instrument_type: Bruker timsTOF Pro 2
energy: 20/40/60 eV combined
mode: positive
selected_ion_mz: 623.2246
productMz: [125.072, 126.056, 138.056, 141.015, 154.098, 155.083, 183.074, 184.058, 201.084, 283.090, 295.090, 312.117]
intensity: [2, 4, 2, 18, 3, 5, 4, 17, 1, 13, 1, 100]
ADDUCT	[2M+H]+
FORMULA	C14H15F2N3O3
PRECURSOR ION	C28H31F4N6O6+
SMILES	c1(F)cc(F)ccc1C(=O)NCCNC(=O)C1CNC(=O)C1
